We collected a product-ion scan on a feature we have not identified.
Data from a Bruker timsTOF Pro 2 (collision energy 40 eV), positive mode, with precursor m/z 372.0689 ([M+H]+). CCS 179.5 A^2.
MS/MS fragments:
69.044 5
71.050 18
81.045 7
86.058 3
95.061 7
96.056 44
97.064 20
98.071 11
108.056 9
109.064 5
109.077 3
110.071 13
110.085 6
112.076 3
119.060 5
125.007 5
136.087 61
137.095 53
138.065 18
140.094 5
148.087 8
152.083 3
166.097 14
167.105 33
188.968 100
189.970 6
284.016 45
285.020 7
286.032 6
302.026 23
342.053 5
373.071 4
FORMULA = C14H17N3O5S2
GROUPS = carboxylic acid, aniline nitrogen, sulfonamide, thiophene, pyrazole
SMILES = Cc1sc(C(=O)O)cc1S(=O)(=O)Nc1cnn(C2CCOC2)c1C
